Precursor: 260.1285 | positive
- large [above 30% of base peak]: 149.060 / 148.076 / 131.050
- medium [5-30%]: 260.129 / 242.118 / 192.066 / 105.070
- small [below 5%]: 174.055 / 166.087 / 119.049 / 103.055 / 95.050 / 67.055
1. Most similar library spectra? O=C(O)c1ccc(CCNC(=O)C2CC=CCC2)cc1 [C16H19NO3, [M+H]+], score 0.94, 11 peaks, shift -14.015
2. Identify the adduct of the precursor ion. [M+H]+
3. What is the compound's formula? C15H17NO3
4. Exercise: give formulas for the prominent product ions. 149.060 C9H9O2+, 148.076 C9H10NO+, 131.050 C9H7O+
5. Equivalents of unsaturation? 8
6. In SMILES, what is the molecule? O=C(O)c1ccc(CCNC(=O)C2CC=CC2)cc1
7. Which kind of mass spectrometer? Bruker timsTOF Pro 2
8. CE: 20 eV
9. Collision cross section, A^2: 162.9
